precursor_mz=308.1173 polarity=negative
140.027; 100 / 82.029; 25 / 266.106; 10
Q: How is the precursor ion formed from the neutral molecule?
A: [M-H]-
Q: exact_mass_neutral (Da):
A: 309.1244
Q: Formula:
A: C15H20ClN3O2
Q: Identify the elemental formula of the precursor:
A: C15H19ClN3O2-
Q: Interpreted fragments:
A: 266.106 C13H17ClN3O-, 140.027 C7H7ClN-, 82.029 C4H4NO-
Q: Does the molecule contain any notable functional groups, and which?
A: amide, tertiary amine, benzene ring, piperazine, aryl chloride
Q: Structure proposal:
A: CC(=O)N1CCN(CC(=O)Nc2cc(Cl)ccc2C)CC1
Q: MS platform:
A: Orbitrap ID-X
Q: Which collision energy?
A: NCE 60
